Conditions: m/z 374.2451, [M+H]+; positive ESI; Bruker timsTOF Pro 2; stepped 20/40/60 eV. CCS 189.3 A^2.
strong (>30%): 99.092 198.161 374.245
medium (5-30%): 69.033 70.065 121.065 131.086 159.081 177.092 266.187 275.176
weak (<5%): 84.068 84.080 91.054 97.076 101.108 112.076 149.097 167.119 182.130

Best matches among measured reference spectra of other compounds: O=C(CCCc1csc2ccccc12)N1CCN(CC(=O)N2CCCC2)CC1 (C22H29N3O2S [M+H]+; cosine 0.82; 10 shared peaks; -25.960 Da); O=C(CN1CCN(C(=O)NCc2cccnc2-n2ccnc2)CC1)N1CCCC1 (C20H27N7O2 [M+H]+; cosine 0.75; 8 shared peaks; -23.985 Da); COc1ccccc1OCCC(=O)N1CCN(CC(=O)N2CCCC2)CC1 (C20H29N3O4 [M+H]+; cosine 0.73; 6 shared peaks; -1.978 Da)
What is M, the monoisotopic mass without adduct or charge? 373.2365
Formula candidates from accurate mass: C16H34F3N3OS (+1.0 ppm), C13H33ClFN7O2 (+2.7 ppm), C21H31N3O3 (+3.4 ppm), C15H32N7O2P (+6.2 ppm), C19H30F3N3O (+10.0 ppm); 28 CHNOPSFCl formulas within 10 ppm
Suggest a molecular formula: C21H31N3O3
Annotate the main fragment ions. 275.176 C16H23N2O2+, 198.161 C10H20N3O+, 99.092 C5H11N2+
Count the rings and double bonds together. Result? 8
Inferred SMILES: Cc1ccc(OCCCC(=O)N2CCN(CC(=O)N3CCCC3)CC2)cc1
